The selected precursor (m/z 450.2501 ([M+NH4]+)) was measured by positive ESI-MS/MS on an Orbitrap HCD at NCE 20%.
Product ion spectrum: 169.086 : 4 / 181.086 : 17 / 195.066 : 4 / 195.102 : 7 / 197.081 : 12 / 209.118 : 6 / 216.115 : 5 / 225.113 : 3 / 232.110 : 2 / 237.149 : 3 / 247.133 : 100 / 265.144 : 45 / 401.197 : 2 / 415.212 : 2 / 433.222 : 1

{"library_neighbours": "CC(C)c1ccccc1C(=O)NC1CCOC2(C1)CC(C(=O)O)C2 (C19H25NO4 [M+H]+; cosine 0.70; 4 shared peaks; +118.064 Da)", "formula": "C24H32O7", "precursor_ion": "C24H36NO7+", "class": "Furanoid lignans / Tetrahydrofuran lignans", "np_class": "Shikimates and Phenylpropanoids > Lignans", "name": "(2R,3R,4R,5R)-3,4-dimethyl-2,5-bis(3,4,5-trimethoxyphenyl)oxolane", "smiles": "COc1cc(C2OC(c3cc(OC)c(OC)c(OC)c3)C(C)C2C)cc(OC)c1OC", "reported_from": "Virola surinamensis, Piper solmsianum, Beilschmiedia tsangii and others"}
